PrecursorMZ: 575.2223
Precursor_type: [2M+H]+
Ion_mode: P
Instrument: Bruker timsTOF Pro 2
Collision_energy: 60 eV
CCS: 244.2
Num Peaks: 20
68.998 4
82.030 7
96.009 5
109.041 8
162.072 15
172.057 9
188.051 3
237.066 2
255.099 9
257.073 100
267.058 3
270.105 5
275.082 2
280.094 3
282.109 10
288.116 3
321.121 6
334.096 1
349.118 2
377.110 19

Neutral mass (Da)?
287.1070
Formula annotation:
C15H14FN3O2
Number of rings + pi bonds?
10
Moieties:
amide, benzene ring, pyrimidine, aryl fluoride
Resolved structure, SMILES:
CNC(=O)c1cnc(C=Cc2ccc(F)c(C)c2)[nH]c1=O
Compound:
2-[2-(4-fluoro-3-methylphenyl)ethenyl]-N-methyl-6-oxo-1,6-dihydropyrimidine-5-carboxamide
